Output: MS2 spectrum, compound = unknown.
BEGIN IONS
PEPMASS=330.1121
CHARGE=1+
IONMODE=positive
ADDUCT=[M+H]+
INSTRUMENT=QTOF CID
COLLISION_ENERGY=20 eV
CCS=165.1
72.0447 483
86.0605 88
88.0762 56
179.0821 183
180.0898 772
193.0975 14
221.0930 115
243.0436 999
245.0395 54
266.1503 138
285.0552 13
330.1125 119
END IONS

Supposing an [M+H]+ ion, M works out to 330.1121 - 1.0073 = 329.1048 Da.
Formula: C13H19N3O5S, +0.9 ppm, RDBE 6 (one of 61 candidates at 10 ppm).
MS2 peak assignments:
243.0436 C9H11N2O4S+, loss of morpholine (C4H9NO)
180.0898 C9H12N2O2+, loss of C4H8NO3S
179.0821 C9H11N2O2+, loss of C4H9NO3S
86.0605 C4H8NO+, loss of C9H12N2O4S
72.0447 C3H6NO+, loss of C10H14N2O4S
On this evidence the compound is 3-[(morpholine-4-sulfonyl)amino]phenyl N,N-dimethylcarbamate (C13H19N3O5S), SMILES CN(C)C(=O)Oc1cccc(NS(=O)(=O)N2CCOCC2)c1.
